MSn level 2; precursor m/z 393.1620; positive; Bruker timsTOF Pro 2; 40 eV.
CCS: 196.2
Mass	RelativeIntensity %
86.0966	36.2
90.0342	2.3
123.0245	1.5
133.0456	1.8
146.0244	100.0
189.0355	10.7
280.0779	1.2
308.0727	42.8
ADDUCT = [M+H]+
FORMULA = C23H21FN2O3
FRAGMENTS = 308.0727 C18H11FNO3+, 189.0355 C11H6FO2+, 86.0966 C5H12N+
NEUTRAL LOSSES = C5H11N (piperidine) to 308.0727
GROUPS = amide, benzene ring, piperidine, furan, aryl fluoride
SMILES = O=C(Nc1ccccc1C(=O)N1CCCCC1)c1ccc(-c2ccccc2F)o1
